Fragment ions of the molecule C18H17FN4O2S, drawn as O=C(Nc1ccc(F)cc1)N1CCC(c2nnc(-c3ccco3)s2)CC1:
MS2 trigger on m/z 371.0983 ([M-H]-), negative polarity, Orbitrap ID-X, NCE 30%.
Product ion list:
>30%: 234.0697 [C11H12N3OS-] 97.9825 110.0404
5-30%: 136.0196 126.0011 141.0121 371.0982 [C18H16FN4O2S-]
<5%: 150.9962
